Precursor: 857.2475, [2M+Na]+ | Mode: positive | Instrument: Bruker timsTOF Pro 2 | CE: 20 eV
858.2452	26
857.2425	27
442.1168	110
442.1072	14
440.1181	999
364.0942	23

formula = C19H23N5O2S2
